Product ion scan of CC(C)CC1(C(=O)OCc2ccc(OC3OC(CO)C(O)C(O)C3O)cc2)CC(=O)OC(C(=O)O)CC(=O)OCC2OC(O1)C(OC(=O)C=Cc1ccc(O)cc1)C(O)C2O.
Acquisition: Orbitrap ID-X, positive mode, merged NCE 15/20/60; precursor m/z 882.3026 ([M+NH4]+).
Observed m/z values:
(91.054, 18) = C7H7+,(107.049, 100) = C7H7O+,(119.049, 27) = C8H7O+,(147.044, 57) = C9H7O2+,(231.065, 12) = C13H11O4+
(255.065, 9),(309.097, 10),(597.182, 28) = C27H33O15+
